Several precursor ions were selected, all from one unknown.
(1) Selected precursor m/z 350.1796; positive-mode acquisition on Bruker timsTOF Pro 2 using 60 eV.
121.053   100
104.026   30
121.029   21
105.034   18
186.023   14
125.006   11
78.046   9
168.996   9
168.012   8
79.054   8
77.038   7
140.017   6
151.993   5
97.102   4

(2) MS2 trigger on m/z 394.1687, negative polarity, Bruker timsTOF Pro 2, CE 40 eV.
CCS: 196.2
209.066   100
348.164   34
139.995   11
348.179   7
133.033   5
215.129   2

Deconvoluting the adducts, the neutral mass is 349.1723 from 350.1796 as [M+H]+; 349.1705 from 394.1687 as [M+HCOO]-.
{"formula": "C19H27NO3S", "fragments": "from the [M+HCOO]- precursor, 348.164 C19H26NO3S-, 209.066 C11H13O2S-, 139.995 C6H4O2S-, 133.033 C5H9O2S-", "smiles": "CC1(NC(=O)c2ccc(S(=O)(=O)C3CCCC3)cc2)CCCCC1"}
